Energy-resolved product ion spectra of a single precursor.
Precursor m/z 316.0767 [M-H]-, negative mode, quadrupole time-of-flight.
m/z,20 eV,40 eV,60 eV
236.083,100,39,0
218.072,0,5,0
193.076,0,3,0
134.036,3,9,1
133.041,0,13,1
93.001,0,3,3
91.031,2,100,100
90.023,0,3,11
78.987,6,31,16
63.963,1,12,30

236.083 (C14H10N3O-) dominates at low energy and 91.031 (C5H3N2-) at high energy.
Formula: C15H15N3O3S
Smiles: [nH]1cc(C#N)cc1C(=O)NC(CS(C)(=O)=O)c1ccccc1
Name: 4-cyano-N-(2-methanesulfonyl-1-phenylethyl)-1H-pyrrole-2-carboxamide
